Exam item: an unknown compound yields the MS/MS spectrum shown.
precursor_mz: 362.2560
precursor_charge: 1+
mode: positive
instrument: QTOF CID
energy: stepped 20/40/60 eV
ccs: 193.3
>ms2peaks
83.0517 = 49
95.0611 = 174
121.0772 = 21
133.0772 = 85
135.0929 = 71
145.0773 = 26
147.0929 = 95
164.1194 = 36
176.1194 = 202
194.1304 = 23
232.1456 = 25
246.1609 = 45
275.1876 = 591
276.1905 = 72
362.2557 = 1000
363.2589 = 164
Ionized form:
[M+H]+
Monoisotopic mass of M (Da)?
361.2478
Precursor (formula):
C19H32N5O2+
List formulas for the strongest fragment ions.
275.1876 C15H23N4O+; 176.1194 C10H14N3+; 95.0611 C5H7N2+
Which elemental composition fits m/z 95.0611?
C5H7N2+
To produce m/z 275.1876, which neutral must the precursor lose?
C4H9NO
What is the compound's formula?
C19H31N5O2
What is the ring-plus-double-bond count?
7
Key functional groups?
amide, tertiary amine, pyrrolidine, imidazole
Canonical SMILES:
N(CC1CN(CCC(=O)N(C)C)CC1c1cncn1C)C(=O)C1(C)CC1
